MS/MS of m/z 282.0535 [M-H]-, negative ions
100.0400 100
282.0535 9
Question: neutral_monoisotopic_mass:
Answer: 283.0611
Question: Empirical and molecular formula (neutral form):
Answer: C13H14ClNO4
Question: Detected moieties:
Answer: carboxylic acid, amide, methoxy, benzene ring, aryl chloride
Question: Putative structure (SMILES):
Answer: COc1ccc(Cl)cc1CC(=O)NC1(C(=O)O)CC1
Question: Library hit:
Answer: 1-[2-(5-chloro-2-methoxyphenyl)acetamido]cyclopropane-1-carboxylic acid
Question: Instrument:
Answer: Bruker timsTOF Pro 2
Question: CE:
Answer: 20 eV
Question: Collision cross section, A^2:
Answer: 165.5
